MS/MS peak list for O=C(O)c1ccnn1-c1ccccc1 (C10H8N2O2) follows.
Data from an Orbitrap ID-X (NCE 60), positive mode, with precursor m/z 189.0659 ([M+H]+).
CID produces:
(51.023, 32), (65.038, 16), (77.038, 51), (89.038, 51), (91.054, 68), (95.024, 36), (95.049, 100), (105.044, 23), (116.049, 72), (117.057, 23),
(142.052, 24), (189.066, 14)
